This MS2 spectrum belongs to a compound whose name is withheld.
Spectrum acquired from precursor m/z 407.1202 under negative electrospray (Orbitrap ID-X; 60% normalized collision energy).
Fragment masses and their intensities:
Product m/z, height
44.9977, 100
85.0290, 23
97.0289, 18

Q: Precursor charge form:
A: [M+HCOO]-
Q: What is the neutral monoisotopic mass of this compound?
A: 362.1213
Q: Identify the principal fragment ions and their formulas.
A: 97.0289 C5H5O2-; 85.0290 C4H5O2-; 44.9977 CHO2-
Q: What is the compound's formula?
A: C15H22O10
Q: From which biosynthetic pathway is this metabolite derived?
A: Terpenoids; Monoterpenoids; Iridoids monoterpenoids
Q: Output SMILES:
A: OCC1OC(OC2OC=CC3C(O)C4OC4(CO)C23)C(O)C(O)C1O
Q: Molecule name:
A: Catalpol
